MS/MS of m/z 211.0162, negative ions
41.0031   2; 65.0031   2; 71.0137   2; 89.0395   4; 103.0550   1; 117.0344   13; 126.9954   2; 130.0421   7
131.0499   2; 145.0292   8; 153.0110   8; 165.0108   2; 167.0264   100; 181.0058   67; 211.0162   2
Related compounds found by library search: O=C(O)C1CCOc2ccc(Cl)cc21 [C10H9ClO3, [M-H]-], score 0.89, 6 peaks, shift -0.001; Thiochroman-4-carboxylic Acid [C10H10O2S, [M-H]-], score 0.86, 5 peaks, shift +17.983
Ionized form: [M-H]-
Chemical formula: C10H9ClO3
From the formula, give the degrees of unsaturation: 6
Proposed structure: O=C(O)C1CCOc2c(Cl)cccc21
Instrument: Orbitrap ID-X, MSn scans merged into one pseudo-MS2
CE: stepped or merged NCE 15/20/40/60
